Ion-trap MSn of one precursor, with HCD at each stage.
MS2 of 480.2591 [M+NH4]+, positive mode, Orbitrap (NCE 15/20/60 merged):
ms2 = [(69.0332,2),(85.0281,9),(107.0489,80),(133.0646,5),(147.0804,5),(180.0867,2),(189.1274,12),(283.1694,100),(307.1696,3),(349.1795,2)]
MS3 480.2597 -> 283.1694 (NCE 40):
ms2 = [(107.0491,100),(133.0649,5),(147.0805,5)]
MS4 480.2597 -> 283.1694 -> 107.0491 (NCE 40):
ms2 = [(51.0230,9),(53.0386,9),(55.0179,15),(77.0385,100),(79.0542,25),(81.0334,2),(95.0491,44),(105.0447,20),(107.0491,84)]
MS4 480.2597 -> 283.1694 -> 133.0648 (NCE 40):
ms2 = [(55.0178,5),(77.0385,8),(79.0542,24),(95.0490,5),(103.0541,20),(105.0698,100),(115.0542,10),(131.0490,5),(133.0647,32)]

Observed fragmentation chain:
C25H38NO8+ -(C6H15NO6)-> C19H23O2+ -(C12H16O)-> C7H7O+
C25H38NO8+ -(C6H15NO6)-> C19H23O2+ -(C10H14O)-> C9H9O+
Q: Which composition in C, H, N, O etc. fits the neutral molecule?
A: C25H34O8
Q: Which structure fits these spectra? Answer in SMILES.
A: C(CCC(CCc1ccc(O)cc1)OC1OC(CO)C(O)C(O)C1O)Cc1ccc(O)cc1
Q: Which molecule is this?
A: (2r,3r,4s,5s,6r)-2-[1,7-bis(4-hydroxyphenyl)heptan-3-yloxy]-6-(hydroxymethyl)oxane-3,4,5-triol
Q: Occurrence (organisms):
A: Parthenocissus tricuspidata, Acer maximowiczianum, Betula platyphylla and others
